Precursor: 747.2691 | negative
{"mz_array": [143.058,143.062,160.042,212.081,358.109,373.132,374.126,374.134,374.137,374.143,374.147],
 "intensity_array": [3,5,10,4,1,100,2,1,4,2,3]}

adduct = [2M-H]-
formula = C21H18N4O3
precursor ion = C42H35N8O6-
fragments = 373.132 C21H17N4O3-; 160.042 C9H6NO2-; 143.062 C9H7N2-
groups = amide, imide, benzene ring, imidazole
name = N-{1-[4-(1H-imidazol-1-yl)phenyl]ethyl}-2-methyl-1,3-dioxo-2,3-dihydro-1H-isoindole-5-carboxamide
smiles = CC(NC(=O)c1ccc2c(c1)C(=O)N(C)C2=O)c1ccc(-n2ccnc2)cc1
instrument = Bruker timsTOF Pro 2
collision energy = 20/40/60 eV combined
ccs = 276.4
